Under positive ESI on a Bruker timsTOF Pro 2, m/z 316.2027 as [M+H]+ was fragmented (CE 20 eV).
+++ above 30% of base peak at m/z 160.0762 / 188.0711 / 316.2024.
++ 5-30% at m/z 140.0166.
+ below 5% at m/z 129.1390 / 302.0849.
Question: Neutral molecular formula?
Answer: C18H25N3O2
Question: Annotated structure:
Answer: CNCC1CCCN(C(=O)C(C)N2Cc3ccccc3C2=O)C1
